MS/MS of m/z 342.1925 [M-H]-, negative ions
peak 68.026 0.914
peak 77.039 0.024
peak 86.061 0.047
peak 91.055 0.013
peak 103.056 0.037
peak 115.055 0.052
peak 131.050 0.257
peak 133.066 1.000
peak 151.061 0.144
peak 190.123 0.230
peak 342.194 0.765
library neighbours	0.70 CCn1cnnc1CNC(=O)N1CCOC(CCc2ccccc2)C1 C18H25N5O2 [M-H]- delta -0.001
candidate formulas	C15H29ClF3N3 (-1.3 ppm), C18H25N5O2 (-3.1 ppm), C13H28F3N5S (-5.8 ppm); 28 CHNOPSFCl formulas within 10 ppm
formula	C18H25N5O2
smiles	CC(Cn1cncn1)NC(=O)N1CCOC(CCc2ccccc2)C1
instrument	Bruker timsTOF Pro 2
collision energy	20/40/60 eV combined
ccs	189.3
